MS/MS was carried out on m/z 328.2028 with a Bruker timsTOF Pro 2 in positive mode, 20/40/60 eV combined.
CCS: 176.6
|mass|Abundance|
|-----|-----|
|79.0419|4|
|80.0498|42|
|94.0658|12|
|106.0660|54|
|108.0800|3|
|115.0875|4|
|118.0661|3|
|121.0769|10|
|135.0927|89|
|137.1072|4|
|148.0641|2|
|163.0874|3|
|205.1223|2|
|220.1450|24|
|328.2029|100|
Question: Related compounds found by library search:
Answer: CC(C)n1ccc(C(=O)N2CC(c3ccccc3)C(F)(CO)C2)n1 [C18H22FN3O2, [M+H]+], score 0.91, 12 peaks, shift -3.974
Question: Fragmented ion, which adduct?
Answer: [M+H]+
Question: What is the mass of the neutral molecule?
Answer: 327.1947
Question: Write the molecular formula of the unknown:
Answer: C19H25N3O2
Question: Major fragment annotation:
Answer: 220.1450 C12H18N3O+, 137.1072 C8H13N2+, 135.0927 C8H11N2+, 121.0769 C7H9N2+, 115.0875 C5H11N2O+, 106.0660 C7H8N+, 94.0658 C6H8N+, 80.0498 C5H6N+
Question: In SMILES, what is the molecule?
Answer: Cc1ccc(OC(C)CNC(=O)N(C)C(C)c2ccncc2)cc1
Question: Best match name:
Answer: 3-methyl-1-[2-(4-methylphenoxy)propyl]-3-[1-(pyridin-4-yl)ethyl]urea
